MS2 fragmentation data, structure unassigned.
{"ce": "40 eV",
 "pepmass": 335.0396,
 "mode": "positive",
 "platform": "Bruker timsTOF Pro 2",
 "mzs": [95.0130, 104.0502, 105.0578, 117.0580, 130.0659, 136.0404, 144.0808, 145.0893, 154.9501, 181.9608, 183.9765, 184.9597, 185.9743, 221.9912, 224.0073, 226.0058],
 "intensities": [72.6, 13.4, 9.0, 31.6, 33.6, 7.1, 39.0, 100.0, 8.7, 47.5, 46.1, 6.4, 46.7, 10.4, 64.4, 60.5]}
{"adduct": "[M+H]+", "formula": "C15H15BrN2O2", "smiles": "O=C(NC1CCN(c2ccccc2Br)C1)c1ccco1", "name": "N-[1-(2-bromophenyl)pyrrolidin-3-yl]furan-2-carboxamide"}
